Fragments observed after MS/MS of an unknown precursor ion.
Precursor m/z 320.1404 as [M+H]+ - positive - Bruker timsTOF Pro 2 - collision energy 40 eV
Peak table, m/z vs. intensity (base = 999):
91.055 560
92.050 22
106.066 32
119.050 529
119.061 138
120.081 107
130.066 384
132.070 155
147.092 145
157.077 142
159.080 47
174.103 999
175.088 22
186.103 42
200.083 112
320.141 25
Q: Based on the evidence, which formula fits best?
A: C19H17N3O2
Q: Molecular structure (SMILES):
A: Cc1cnn(-c2ccccc2)c1NC(=O)C1COc2ccccc21
Q: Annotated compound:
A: N-(4-methyl-1-phenyl-1H-pyrazol-5-yl)-2,3-dihydro-1-benzofuran-3-carboxamide
